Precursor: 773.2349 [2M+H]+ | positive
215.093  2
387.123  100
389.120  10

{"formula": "C19H19ClN4O3", "smiles": "COc1cc(C(=O)Nc2cc(-c3n[nH]c(C)n3)ccc2C)cc(Cl)c1OC", "instrument": "Bruker timsTOF Pro 2", "collision_energy": "stepped 20/40/60 eV", "ccs": "269.8"}
